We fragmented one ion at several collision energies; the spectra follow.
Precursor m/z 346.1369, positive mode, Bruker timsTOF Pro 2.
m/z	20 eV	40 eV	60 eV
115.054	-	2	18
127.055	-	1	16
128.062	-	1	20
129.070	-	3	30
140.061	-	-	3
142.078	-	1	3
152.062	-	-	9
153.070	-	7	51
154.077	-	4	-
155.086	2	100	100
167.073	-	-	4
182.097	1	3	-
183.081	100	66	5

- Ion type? [M+H]+
- What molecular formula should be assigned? C18H17F2N3O2
- Give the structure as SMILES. Cc1ccc2c(C(=O)NC(C)c3noc(C(F)F)n3)c(C)ccc2c1
